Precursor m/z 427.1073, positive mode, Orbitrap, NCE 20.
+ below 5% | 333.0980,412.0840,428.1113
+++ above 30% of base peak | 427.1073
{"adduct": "[M+H]+", "formula": "C20H18N4O5S", "rdbe": "14", "smiles": "COc1cccc(-c2nc3c(c(S(C)(=O)=O)nn3-c3ccccc3)c(=O)[nH]2)c1OC", "name": "6-(2,3-dimethoxyphenyl)-3-(methylsulfonyl)-1-phenyl-1,5-dihydro-4H-pyrazolo[3,4-d]pyrimidin-4-one"}
